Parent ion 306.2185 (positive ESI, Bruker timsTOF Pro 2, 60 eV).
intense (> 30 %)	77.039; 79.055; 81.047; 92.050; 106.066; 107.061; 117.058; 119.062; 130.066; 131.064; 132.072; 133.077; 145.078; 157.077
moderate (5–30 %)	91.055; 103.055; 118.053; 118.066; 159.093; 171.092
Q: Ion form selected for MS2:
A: [M+H]+
Q: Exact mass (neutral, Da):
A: 305.2103
Q: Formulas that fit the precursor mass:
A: C10H27N9S (+0.7 ppm), C15H32NO3P (-2.5 ppm), C17H27N3O2 (+2.9 ppm); 9 CHNOPSFCl formulas within 10 ppm
Q: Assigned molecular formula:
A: C17H27N3O2
Q: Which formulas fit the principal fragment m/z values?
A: 133.077 C8H9N2+; 119.062 C7H7N2+; 77.039 C6H5+
Q: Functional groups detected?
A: amide, methoxy, pyrazole
Q: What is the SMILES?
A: CCN(CC)C(=O)C1C2CCC1(c1ccnn1CCOC)C2
